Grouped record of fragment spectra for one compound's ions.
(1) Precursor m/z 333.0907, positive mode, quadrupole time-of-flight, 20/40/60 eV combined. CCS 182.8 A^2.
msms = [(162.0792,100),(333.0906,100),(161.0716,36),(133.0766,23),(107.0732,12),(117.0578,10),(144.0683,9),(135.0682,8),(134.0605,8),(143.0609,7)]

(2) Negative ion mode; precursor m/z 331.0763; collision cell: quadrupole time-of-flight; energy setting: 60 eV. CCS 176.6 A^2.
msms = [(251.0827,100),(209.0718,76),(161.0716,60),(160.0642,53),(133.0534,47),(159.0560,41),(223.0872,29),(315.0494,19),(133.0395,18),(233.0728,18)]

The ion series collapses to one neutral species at 332.0834 from 333.0907 as [M+H]+, 332.0836 from 331.0763 as [M-H]-.
Identify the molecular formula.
C16H16N2O4S
Q: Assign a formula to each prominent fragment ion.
from the [M-H]- precursor, 315.0494 C15H11N2O4S-, 161.0716 C9H9N2O-, 160.0642 C9H8N2O-, 159.0560 C9H7N2O-, 133.0534 C8H7NO-
Can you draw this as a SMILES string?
COc1ccccc1S(=O)(=O)Nc1ccc2c(c1)CCC(=O)N2
Which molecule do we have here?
2-methoxy-N-(2-oxo-1,2,3,4-tetrahydroquinolin-6-yl)benzene-1-sulfonamide
